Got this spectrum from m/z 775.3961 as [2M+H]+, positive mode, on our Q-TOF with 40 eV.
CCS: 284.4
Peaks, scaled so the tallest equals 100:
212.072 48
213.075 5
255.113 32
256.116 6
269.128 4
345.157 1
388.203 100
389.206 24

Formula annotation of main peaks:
388.203 C24H26N3O2+, 255.113 C15H15N2O2+, 212.072 C13H10NO2+
Formula:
C24H25N3O2
Double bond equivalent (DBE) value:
14
Give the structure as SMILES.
Cc1ccnc(Oc2ccc(C(=O)N3CCN(C)CC3c3ccccc3)cc2)c1
